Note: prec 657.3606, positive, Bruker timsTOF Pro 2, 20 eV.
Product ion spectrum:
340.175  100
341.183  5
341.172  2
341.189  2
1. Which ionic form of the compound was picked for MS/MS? [2M+Na]+
2. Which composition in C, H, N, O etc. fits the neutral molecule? C16H23N5O2
3. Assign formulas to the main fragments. 340.175 C16H23N5NaO2+
